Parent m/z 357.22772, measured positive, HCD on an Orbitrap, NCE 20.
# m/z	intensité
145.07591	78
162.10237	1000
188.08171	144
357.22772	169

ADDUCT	[M+H]+
NEUTRAL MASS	356.2212
FORMULA	C20H28N4O2
FRAGMENTS	188.08171 C10H10N3O+; 162.10237 C9H12N3+; 145.07591 C9H9N2+
SMILES	Cc1ccc2nc(CNC(=O)NC3CCC4(CCOCC4)CC3)cn2c1
